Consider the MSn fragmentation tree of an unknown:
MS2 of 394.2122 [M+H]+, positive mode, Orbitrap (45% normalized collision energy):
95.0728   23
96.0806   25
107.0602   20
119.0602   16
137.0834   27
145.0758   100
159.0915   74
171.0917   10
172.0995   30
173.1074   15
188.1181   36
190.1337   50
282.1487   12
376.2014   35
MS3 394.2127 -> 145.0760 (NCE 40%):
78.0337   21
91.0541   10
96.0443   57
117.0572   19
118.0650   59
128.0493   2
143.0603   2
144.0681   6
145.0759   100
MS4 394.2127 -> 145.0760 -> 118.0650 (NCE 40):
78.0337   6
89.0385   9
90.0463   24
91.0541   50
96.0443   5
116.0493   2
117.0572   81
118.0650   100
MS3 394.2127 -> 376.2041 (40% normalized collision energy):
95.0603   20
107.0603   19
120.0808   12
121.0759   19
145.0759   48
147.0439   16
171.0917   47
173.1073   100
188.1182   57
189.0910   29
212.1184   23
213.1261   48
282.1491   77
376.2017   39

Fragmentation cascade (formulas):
C23H28N3O3+ -(C14H19NO3)-> C9H9N2+ -(CHN)-> C8H8N+
C23H28N3O3+ -(H2O)-> C23H26N3O2+
{"formula": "C23H27N3O3", "smiles": "CC1(C)Cc2cccc(OCC(=O)N3CCC4CN(c5ccccn5)CC43)c2O1"}
